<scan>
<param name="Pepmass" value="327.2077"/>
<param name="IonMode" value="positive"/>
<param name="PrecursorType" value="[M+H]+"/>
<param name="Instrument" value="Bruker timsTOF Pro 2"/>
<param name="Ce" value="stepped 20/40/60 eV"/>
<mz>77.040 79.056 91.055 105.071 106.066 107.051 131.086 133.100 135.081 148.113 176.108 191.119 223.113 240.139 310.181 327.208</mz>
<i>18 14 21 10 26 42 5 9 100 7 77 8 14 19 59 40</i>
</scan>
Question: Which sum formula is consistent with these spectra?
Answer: C20H26N2O2
Question: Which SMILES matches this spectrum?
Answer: CCOc1cccc(CNCc2cccc(NC(=O)C(C)C)c2)c1
